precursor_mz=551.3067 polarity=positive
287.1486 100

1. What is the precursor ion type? [2M+Na]+
2. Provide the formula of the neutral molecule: C13H20N4O2
3. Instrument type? Bruker timsTOF Pro 2
4. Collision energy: 60 eV
5. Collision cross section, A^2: 237.7
